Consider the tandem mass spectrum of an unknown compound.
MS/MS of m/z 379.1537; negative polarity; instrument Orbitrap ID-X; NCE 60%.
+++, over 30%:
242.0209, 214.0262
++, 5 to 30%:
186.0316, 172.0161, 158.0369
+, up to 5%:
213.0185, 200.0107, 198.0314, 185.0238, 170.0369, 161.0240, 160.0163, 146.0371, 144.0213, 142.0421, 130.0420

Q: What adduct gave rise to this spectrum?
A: [M-H]-
Q: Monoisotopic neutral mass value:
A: 380.1624
Q: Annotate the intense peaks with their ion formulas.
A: 242.0209 C13H6O5-; 214.0262 C12H6O4-; 198.0314 C12H6O3-
Q: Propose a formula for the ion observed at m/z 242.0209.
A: C13H6O5-
Q: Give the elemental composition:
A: C23H24O5
Q: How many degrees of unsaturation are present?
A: 12
Q: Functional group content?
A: phenol, benzene ring, prenyl
Q: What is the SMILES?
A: CC(C)=CCCC(C)=CCOc1ccc2oc3cc(O)cc(O)c3c(=O)c2c1
Q: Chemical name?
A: 7-[(2E)-3,7-dimethylocta-2,6-dienoxy]-1,3-dihydroxyxanthen-9-one
